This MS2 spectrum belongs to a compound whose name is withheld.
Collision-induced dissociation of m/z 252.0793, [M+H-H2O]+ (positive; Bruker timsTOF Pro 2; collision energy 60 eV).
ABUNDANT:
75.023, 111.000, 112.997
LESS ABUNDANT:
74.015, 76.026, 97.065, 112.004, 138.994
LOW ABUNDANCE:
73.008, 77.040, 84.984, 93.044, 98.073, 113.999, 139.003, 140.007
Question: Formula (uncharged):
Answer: C13H16ClNO3
Question: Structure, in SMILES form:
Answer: CCC(C)(CC(=O)O)NC(=O)c1ccccc1Cl
